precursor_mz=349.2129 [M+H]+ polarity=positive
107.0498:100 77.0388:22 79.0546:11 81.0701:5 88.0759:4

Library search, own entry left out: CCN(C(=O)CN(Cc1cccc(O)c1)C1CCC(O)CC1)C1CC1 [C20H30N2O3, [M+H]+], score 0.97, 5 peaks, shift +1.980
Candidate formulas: C19H28N2O4 (+2.1 ppm), C13H29N6O3P (+5.0 ppm), C24H28O2 (-9.5 ppm); 31 CHNOPSFCl formulas within 10 ppm
Neutral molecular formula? C19H28N2O4
What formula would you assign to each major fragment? 107.0498 C7H7O+, 79.0546 C6H7+, 77.0388 C6H5+
What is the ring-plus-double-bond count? 7
Canonical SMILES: O=C(CN(Cc1cccc(O)c1)C1CCC(O)CC1)N1CCOCC1
Instrument: Bruker timsTOF Pro 2
CE: 60 eV
Collision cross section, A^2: 186.8
